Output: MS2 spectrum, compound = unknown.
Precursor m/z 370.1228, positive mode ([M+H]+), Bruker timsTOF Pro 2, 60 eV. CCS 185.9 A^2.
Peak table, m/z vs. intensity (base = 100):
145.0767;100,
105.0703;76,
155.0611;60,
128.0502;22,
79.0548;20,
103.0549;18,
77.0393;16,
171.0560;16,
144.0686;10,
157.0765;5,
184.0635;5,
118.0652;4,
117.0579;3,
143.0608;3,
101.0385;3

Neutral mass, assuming [M+H]+: 370.1228 - 1.0073 = 369.1155 Da.
Formula: C19H19N3O3S, +2.2 ppm, RDBE 12 (one of 104 candidates at 10 ppm).
Explaining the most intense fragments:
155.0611 C10H7N2+, loss of C9H13NO3S
145.0767 C9H9N2+, loss of C10H11NO3S
128.0502 C9H6N+, loss of C10H14N2O3S
105.0703 C8H9+, loss of C11H11N3O3S
103.0549 C8H7+, loss of C11H13N3O3S
Name: 2-(2,5-dimethylbenzenesulfonamido)-N-(quinolin-8-yl)acetamide; Formula: C19H19N3O3S; SMILES: Cc1ccc(C)c(S(=O)(=O)NCC(=O)Nc2cccc3cccnc23)c1
